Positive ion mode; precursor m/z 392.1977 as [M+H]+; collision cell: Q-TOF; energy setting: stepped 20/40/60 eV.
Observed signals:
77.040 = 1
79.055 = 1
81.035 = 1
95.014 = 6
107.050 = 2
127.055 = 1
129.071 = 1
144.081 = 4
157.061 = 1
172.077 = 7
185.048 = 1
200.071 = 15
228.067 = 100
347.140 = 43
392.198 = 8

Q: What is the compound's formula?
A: C23H25N3O3
Q: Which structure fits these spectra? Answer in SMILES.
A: Cc1ccc(C(=O)NCC(c2ccccc2)N(C)C)cc1NC(=O)c1ccco1
